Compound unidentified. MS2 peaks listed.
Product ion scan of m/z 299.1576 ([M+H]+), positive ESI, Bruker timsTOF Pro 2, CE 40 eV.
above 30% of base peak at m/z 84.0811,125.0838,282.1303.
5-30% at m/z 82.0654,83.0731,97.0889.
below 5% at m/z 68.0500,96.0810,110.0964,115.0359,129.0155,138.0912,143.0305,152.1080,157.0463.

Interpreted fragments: 282.1303 C15H18F2NO2+; 125.0838 C7H11NO+; 97.0889 C6H11N+; 84.0811 C5H10N+; 83.0731 C5H9N+. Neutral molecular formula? C15H20F2N2O2. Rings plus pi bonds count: 6. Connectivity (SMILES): NCC1CCCN1C(=O)CCCOc1ccc(F)cc1F.
